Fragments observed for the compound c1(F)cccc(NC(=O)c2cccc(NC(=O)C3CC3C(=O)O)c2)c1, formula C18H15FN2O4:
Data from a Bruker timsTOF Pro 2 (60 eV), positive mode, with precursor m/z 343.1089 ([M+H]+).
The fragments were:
Product m/z | I
77.0387 | 15.8
90.0350 | 12.3
103.0544 | 45.1
104.0502 | 14.3
113.0240 | 40.2
115.0546 | 18.9
116.0500 | 25.3
118.0295 | 10.4
130.0657 | 100.0
131.0500 | 12.2
132.0449 | 36.5
140.0505 | 21.6
144.0449 | 15.8
158.0600 | 28.2
160.0401 | 16.5
